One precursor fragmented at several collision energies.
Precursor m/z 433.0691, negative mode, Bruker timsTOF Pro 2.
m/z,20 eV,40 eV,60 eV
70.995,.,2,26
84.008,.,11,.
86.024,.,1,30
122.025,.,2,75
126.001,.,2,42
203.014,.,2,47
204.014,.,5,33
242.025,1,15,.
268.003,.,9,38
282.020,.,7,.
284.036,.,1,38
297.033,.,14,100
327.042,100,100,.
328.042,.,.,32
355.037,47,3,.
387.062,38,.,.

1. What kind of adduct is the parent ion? [M+HCOO]-
2. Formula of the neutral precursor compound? C16H15F3N2O4S
3. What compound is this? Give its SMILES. COC(=O)C(O)CNC(=O)Cc1csc(-c2cccc(C(F)(F)F)c2)n1
